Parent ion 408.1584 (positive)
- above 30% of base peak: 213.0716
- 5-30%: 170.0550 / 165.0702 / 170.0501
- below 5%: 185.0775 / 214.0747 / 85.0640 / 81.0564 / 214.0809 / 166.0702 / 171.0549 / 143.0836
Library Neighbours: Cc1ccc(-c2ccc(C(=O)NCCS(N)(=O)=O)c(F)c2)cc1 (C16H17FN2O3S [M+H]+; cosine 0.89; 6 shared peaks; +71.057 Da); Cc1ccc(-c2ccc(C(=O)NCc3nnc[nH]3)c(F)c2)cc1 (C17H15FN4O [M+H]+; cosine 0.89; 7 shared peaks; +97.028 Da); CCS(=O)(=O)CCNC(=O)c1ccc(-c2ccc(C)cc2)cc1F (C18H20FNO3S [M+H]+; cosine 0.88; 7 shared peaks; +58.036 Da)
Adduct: [M+Na]+
Formula: C22H24FNO4
Fragments: 213.0716 C14H10FO+, 165.0702 C13H9+
Groups: carboxylic acid; amide; benzene ring; aryl fluoride
Smiles: C1CC(N(CCC(=O)O)C(=O)c2ccc(-c3ccc(C)cc3)cc2F)CCO1
Instrument: Bruker timsTOF Pro 2
Collision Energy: 60 eV
Ccs: 206.4
